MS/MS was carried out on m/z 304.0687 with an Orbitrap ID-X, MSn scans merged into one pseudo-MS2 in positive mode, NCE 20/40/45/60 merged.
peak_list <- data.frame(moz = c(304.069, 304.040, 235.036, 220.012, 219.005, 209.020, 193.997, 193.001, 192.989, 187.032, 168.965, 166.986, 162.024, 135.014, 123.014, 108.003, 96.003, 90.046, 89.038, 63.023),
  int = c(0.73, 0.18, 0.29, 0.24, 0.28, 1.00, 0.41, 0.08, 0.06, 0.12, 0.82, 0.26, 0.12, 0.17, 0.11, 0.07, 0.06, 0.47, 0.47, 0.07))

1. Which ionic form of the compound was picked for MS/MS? [M+H]+
2. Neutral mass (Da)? 303.0612
3. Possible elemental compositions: C13H13N5S2 (+0.6 ppm), C18H7F2N3 (+2.0 ppm), C10H14FN5OS2 (-3.2 ppm), C8H5F4N9 (+3.4 ppm), C10H17ClF2NO3P (+3.8 ppm); 27 CHNOPSFCl formulas within 5 ppm
4. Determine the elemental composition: C13H13N5S2
5. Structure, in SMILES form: CSc1cccc2sc(N3CC(n4nccn4)C3)nc12
6. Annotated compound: 4-(methylsulfanyl)-2-[3-(2H-1,2,3-triazol-2-yl)azetidin-1-yl]-1,3-benzothiazole
